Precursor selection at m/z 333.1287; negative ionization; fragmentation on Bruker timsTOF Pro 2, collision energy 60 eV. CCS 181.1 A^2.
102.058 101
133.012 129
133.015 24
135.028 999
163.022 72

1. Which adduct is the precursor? [M-H]-
2. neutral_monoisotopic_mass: 334.1351
3. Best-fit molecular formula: C17H22N2O3S
4. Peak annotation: 163.022 C9H7OS-, 135.028 C8H7S-, 133.012 C8H5S-, 102.058 C4H8NO2-
5. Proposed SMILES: CCN(CC(=O)O)C1CC(NC(=O)C2CSc3ccccc32)C1
